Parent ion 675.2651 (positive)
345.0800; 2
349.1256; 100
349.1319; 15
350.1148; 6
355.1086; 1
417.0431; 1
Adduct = [2M+Na]+
Formula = C17H18N4O3
Instrument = Bruker timsTOF Pro 2
Collision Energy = 40 eV
Ccs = 243.2
